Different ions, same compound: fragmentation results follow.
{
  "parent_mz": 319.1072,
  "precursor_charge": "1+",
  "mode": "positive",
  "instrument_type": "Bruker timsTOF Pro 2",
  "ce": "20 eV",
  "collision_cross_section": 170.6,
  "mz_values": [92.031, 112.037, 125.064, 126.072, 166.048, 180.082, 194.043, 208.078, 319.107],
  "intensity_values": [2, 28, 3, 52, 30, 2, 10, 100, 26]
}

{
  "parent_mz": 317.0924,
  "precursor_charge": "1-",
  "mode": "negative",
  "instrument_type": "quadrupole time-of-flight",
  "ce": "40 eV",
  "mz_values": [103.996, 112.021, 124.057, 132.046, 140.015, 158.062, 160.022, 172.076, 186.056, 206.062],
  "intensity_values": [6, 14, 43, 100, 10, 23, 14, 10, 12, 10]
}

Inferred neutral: 318.0999 from 319.1072 as [M+H]+, 318.0997 from 317.0924 as [M-H]-
formula	C14H14F4N2O2
fragments	from the [M+H]+ precursor, 208.078 C11H11FNO2+; 194.043 C7H7F3NO2+; 166.048 C6H7F3NO+; 126.072 C7H9FN+; 112.037 C3H5F3N+
smiles	Cc1ccc(F)c(NC(=O)C2CC(=O)N(CC(F)(F)F)C2)c1
